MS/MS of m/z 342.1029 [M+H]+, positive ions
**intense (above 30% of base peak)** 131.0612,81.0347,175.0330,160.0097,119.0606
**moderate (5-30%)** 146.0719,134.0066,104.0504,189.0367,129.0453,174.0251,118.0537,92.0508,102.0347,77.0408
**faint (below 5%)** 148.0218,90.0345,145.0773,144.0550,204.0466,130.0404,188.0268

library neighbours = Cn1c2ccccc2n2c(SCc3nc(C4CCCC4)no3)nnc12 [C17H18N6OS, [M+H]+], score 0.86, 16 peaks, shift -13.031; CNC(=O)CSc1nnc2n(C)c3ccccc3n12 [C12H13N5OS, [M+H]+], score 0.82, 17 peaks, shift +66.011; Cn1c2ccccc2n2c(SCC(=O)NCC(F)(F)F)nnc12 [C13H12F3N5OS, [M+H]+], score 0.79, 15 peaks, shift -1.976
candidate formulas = C16H12F5N3 (+1.4 ppm), C16H15N5O2S (+2.9 ppm), C13H21F2NO3S2 (+7.4 ppm), C8H14ClF2N9O2 (+8.6 ppm); 82 CHNOPSFCl formulas within 10 ppm
formula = C16H15N5O2S
precursor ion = C16H16N5O2S+
fragments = 92.0508 C6H6N+, 90.0345 C6H4N+, 81.0347 C5H5O+
groups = amide, thioether, benzene ring, furan, imidazole
smiles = Cn1c2ccccc2n2c(SCC(=O)NCc3ccco3)nnc12
instrument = Bruker timsTOF Pro 2
collision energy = 60 eV
ccs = 181.6
